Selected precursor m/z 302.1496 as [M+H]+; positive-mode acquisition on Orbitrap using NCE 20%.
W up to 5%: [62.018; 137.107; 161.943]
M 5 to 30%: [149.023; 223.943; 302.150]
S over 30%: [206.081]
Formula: C16H19N3O3
Fragments: 206.081 C11H12NO3+, 149.023 C8H5O3+, 137.107 C8H13N2+
Smiles: Cc1cc(C)n(CC(C)NC(=O)c2ccc3c(c2)OCO3)n1
Name: N-[2-(3,5-dimethyl-1H-pyrazol-1-yl)-1-methylethyl]-1,3-benzodioxole-5-carboxamide
